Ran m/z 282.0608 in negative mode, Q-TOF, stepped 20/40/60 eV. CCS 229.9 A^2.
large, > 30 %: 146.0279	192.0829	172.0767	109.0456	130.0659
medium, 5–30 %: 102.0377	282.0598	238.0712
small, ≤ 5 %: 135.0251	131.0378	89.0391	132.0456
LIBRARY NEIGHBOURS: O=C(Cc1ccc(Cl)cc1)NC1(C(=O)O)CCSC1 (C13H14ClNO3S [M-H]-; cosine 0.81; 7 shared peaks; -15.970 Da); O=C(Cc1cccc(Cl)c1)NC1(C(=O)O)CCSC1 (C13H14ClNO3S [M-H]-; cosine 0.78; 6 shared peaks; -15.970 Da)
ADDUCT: [M-H]-
FORMULA: C13H14FNO3S
SMILES: OC(=O)C1(NC(=O)Cc2ccccc2F)CCSC1
